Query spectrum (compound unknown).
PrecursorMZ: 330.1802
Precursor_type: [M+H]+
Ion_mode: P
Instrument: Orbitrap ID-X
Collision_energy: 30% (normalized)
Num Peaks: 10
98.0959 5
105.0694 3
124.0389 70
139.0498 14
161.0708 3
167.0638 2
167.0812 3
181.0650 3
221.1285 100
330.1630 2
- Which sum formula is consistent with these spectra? C18H23N3O3
- Annotated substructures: tertiary amine, urea, benzene ring, morpholine, furan
- What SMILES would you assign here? O=C(NCc1ccccc1)NCC(c1ccco1)N1CCOCC1
